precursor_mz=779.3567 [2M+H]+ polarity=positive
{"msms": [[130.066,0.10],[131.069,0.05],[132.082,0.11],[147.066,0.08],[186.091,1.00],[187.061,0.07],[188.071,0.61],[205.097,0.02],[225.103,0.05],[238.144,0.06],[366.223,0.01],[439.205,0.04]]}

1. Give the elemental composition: C23H23N3O3
2. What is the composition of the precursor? C46H47N6O6+
3. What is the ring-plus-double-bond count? 14
4. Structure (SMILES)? [nH]1cc(CC(NC(=O)CCCc2c[nH]c3ccccc23)C(=O)O)c2ccccc12
5. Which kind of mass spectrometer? Bruker timsTOF Pro 2
6. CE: 60 eV
7. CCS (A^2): 271.6
